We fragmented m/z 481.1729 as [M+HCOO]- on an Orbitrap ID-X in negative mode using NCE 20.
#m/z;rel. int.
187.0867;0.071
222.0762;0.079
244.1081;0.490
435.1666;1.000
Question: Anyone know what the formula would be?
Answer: C23H24N4O5
Question: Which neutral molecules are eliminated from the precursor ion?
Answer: CH2O2 (formic acid from the adduct) to 435.1666
Question: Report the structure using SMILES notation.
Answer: CCOC(=O)c1cccc(NC(=O)Cn2c(=O)c(CCC(=O)NC)nc3ccccc32)c1
Question: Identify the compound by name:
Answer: ETHYL 3-(2-{3-[2-(METHYLCARBAMOYL)ETHYL]-2-OXO-1,2-DIHYDROQUINOXALIN-1-YL}ACETAMIDO)BENZOATE
